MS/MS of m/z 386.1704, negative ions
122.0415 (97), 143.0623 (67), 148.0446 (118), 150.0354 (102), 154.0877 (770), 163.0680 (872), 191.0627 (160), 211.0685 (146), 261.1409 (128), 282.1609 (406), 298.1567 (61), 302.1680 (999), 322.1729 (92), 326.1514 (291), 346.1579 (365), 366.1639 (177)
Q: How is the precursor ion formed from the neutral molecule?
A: [M-H]-
Q: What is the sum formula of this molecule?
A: C18H24F3N3O3
Q: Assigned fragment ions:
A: 346.1579 C18H21FN3O3-, 326.1514 C18H20N3O3-, 282.1609 C17H20N3O-, 163.0680 C9H8FN2-, 154.0877 C8H12NO2-
Q: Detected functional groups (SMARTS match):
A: carboxylic acid; amide; piperidine; pyrazole; trifluoromethyl
Q: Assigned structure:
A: O=C(O)C1CC12CCCN(C(=O)C(C)c1c(C)nn(CC(F)(F)F)c1C)C2
Q: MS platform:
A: Bruker timsTOF Pro 2
Q: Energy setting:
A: 40 eV
Q: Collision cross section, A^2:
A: 183.0
